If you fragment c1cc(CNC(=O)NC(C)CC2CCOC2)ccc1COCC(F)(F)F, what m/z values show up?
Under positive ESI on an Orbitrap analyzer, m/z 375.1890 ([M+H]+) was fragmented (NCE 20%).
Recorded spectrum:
add_peak(109.045, 6)
add_peak(120.080, 5) = C8H10N+
add_peak(128.107, 34) = C7H14NO+
add_peak(130.122, 100) = C7H16NO+
add_peak(150.071, 7)
add_peak(156.102, 18) = C8H14NO2+
add_peak(176.051, 6) = C10H7FNO+
add_peak(203.068, 94) = C10H10F3O+
add_peak(220.095, 33) = C10H13F3NO+
add_peak(235.099, 15)
add_peak(275.176, 8) = C16H23N2O2+
add_peak(375.190, 6) = C18H26F3N2O3+
